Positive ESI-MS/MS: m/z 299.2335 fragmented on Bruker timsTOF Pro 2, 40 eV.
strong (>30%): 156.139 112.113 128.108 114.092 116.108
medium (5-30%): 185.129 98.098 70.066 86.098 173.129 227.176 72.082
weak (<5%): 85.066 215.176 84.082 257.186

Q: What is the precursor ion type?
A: [M+H]+
Q: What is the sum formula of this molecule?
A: C16H30N2O3
Q: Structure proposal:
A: CC1CN(C(=O)CN(C(C)C)C2CCOCC2)CC(C)O1
Q: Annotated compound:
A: 1-(2,6-dimethylmorpholin-4-yl)-2-[(oxan-4-yl)(propan-2-yl)amino]ethan-1-one
